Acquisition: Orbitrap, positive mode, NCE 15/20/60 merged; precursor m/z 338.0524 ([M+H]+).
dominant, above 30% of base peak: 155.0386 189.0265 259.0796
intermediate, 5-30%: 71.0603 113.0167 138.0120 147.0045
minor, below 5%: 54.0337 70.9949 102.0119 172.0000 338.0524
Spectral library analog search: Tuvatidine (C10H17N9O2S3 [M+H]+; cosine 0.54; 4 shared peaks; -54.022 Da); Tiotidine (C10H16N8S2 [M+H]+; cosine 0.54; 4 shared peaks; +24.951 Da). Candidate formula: C8H15N7O2S3. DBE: 5. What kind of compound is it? Thiazoles. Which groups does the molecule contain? sulfonamide; guanidine; thioether; thiazole. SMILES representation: NC(N)=Nc1nc(CSCCC(N)=NS(N)(=O)=O)cs1. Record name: famotidine.
